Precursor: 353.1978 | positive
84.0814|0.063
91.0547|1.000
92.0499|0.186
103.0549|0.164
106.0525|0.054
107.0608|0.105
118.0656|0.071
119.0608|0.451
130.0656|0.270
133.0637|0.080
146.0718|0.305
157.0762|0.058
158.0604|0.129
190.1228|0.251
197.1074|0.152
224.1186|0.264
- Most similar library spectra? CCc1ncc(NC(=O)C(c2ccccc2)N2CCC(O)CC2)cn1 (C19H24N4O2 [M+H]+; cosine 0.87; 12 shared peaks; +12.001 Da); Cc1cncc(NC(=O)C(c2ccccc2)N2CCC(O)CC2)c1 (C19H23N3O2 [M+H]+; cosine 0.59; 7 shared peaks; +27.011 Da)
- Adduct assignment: [M+H]+
- Possible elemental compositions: C20H24N4O2 (+1.7 ppm), C17H28N4O2S (-7.9 ppm), C13H29N4O5P (+8.4 ppm), C12H25FN6O5 (+9.9 ppm); 42 CHNOPSFCl formulas within 10 ppm
- So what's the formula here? C20H24N4O2
- Notes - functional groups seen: amide; alcohol; tertiary amine; benzene ring; piperidine; pyrimidine
- SMILES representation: O=C(Nc1cnc(C2CC2)nc1)C(c1ccccc1)N1CCC(O)CC1
- Which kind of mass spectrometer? Bruker timsTOF Pro 2
- CE: 60 eV
- Collision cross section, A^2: 195.9
